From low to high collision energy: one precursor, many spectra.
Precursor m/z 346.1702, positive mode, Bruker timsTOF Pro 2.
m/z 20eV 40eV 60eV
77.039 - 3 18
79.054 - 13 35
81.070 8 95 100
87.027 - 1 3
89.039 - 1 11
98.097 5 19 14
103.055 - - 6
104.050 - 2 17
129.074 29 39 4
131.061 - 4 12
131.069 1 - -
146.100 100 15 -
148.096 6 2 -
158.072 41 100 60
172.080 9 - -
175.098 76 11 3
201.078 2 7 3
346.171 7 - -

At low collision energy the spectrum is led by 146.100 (C7H16NS+); at high energy, 81.070 (C6H9+) takes over.
Which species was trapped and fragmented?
[M+H]+
Main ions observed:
175.098 C9H11N4+; 158.072 C9H8N3+; 146.100 C7H16NS+; 131.061 C8H7N2+; 129.074 C7H13S+; 104.050 C7H6N+; 98.097 C6H12N+; 89.039 C7H5+
Neutral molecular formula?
C17H23N5OS
Output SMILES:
CSC1CCCCC1NC(=O)NCc1cccc(-n2cncn2)c1
Exam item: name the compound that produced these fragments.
3-[2-(methylsulfanyl)cyclohexyl]-1-{[3-(1H-1,2,4-triazol-1-yl)phenyl]methyl}urea
